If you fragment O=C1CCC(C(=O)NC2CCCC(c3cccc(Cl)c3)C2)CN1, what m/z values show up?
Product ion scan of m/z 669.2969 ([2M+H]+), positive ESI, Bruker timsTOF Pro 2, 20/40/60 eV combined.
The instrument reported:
S, above 30% of base peak: 335.153. M, 5-30%: 143.082. W, below 5%: 193.079; 126.055; 125.016; 114.056.
